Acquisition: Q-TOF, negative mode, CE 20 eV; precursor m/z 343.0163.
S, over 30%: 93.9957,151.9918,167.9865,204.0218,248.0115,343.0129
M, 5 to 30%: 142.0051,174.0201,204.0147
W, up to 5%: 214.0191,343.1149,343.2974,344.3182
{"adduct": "[M-H]-", "candidate_formulas": "C13H13ClN2O5S (+0.6 ppm), C12H13N2O6PS (+1.1 ppm), C12H2F2N8O3 (+5.2 ppm), C12H8N8OS2 (-7.8 ppm); 142 CHNOPSFCl formulas within 10 ppm", "formula": "C13H13ClN2O5S", "fragments": "248.0115 C12H7ClNO3-; 204.0218 C11H7ClNO-; 151.9918 C7H3ClNO-", "rdbe": "8", "groups": "amide, phenol, sulfonamide, benzene ring, furan, aryl chloride", "smiles": "CNS(=O)(=O)c1cc(C(=O)Nc2ccc(Cl)cc2O)c(C)o1"}
